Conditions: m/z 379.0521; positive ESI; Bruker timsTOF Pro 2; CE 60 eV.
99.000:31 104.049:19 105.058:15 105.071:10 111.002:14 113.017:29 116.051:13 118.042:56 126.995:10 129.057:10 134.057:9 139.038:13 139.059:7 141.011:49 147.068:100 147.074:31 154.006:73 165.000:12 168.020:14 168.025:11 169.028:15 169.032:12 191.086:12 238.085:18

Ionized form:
[M+H]+
Neutral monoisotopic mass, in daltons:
378.0441
Formulas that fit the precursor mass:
C8H15ClF4N2O8 (-1.3 ppm), C17H15ClN2O4S (+1.9 ppm), C19H11F4O2P (+4.1 ppm), C11H10N10O2S2 (+4.9 ppm), C16H10N8S2 (-5.7 ppm); 193 CHNOPSFCl formulas within 10 ppm
Elemental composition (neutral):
C17H15ClN2O4S
Annotated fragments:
169.032 C8H9O2S+, 168.020 C8H7ClNO+, 165.000 C8H5O2S+, 154.006 C7H5ClNO+, 141.011 C7H6ClO+, 105.058 C7H7N+, 104.049 C7H6N+, 99.000 C5H4Cl+
What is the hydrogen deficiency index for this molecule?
11
Q: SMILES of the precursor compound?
O=C1NCCc2ccc(S(=O)(=O)N3CCOc4ccc(Cl)cc43)cc21
Compound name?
7-[(6-chloro-3,4-dihydro-2H-1,4-benzoxazin-4-yl)sulfonyl]-1,2,3,4-tetrahydroisoquinolin-1-one
